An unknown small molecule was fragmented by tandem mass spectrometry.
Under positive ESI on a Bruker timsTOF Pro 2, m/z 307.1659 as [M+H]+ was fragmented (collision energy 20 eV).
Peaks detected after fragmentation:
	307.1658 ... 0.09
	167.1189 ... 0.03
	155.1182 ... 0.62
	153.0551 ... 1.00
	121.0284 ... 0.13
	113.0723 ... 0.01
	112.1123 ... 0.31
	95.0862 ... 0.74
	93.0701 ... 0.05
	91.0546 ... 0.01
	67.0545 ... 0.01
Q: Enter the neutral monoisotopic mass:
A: 306.1580
Q: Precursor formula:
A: C16H23N2O4+
Q: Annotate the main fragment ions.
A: 155.1182 C8H15N2O+; 153.0551 C8H9O3+; 121.0284 C7H5O2+; 112.1123 C7H14N+; 95.0862 C7H11+
Q: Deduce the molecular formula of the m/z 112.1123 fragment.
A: C7H14N+
Q: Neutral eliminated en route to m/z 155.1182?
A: C8H8O3
Q: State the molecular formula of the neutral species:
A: C16H22N2O4
Q: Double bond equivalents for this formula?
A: 7
Q: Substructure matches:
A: ester; methoxy; urea; furan
Q: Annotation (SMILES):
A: COC(=O)c1cc(CNC(=O)NC(C2CC2)C2CC2)oc1C
